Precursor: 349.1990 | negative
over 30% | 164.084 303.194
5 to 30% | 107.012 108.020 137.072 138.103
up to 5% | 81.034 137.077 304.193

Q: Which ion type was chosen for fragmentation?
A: [M+HCOO]-
Q: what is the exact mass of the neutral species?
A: 304.2012
Q: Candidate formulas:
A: C15H32N2S2 (+0.3 ppm), C15H24N6O (-1.2 ppm), C10H24F4N6 (+3.1 ppm), C12H25FN6O2 (-4.9 ppm); 12 CHNOPSFCl formulas within 10 ppm
Q: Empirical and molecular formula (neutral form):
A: C15H24N6O
Q: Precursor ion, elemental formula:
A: C16H25N6O3-
Q: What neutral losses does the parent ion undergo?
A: CH2O2 (formic acid from the adduct) to 303.194
Q: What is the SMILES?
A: CC(C)Cn1cc(NC(=O)Nc2cnn(CC(C)C)c2)cn1
Q: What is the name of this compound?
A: 1,3-bis[1-(2-methylpropyl)-1H-pyrazol-4-yl]urea
Q: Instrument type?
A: Bruker timsTOF Pro 2
Q: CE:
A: 20/40/60 eV combined
Q: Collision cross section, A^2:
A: 197.9
